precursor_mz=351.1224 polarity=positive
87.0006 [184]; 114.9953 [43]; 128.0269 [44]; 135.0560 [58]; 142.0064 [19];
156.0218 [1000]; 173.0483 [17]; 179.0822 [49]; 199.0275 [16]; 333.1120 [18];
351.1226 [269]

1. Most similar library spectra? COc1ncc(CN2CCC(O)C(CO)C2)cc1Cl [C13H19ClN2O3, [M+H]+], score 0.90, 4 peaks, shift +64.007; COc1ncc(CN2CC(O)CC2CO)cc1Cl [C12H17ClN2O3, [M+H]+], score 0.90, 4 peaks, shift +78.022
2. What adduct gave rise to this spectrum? [M+H]+
3. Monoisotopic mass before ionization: 350.1146
4. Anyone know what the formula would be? C16H19ClN4O3
5. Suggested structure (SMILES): COc1ncc(CNC(=O)c2n[nH]c3c2CC(C)OC3C)cc1Cl
6. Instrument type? Bruker timsTOF Pro 2
7. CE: stepped 20/40/60 eV
8. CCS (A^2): 190.1
